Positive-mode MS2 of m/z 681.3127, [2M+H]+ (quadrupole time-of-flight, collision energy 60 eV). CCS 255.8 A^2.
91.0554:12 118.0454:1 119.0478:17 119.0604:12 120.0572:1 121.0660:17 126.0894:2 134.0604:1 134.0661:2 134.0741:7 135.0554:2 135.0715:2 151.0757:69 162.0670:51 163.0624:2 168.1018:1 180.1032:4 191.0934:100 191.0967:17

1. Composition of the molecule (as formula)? C18H20N4O3
2. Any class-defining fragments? 91.0554 = benzyl/tropylium
3. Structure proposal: Cc1ccnc(-c2noc(CNC(CO)c3ccccc3OC)n2)c1
